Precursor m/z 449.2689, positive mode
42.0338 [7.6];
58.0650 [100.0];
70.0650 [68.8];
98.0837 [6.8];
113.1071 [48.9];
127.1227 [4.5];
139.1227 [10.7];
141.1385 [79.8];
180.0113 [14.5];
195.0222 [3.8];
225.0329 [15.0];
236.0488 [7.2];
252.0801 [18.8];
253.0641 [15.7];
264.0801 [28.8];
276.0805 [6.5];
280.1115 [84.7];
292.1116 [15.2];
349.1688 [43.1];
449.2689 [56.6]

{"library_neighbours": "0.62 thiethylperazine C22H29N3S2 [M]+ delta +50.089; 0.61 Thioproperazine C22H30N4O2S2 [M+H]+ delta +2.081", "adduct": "[M+H]+", "formula": "C22H36N6O2S", "groups": "ester, tertiary amine, piperazine, thiophene, pyrimidine", "smiles": "CCOC(=O)c1sc2nc(CN(C)C)nc(N(C)CCCN3CCN(C)CC3)c2c1C", "instrument": "Orbitrap ID-X, MSn scans merged into one pseudo-MS2", "collision_energy": "stepped or merged NCE 20/30/40/60"}
